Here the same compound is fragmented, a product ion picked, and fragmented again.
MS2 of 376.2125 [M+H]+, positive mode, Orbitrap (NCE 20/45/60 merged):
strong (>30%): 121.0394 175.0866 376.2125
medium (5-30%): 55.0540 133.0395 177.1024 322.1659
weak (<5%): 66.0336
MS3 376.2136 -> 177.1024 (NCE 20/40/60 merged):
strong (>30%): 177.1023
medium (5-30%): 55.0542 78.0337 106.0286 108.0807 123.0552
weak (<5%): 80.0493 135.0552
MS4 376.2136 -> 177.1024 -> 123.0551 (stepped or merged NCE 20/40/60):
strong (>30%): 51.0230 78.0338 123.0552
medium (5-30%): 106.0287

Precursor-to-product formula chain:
C22H26N5O+ -(C12H13N3)-> C10H13N2O+ -(C4H6)-> C6H7N2O+
1. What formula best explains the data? C22H25N5O
2. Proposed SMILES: O=C(c1ccc(NCC2CC2)nc1)N1CCC(c2c[nH]c3ncccc23)CC1
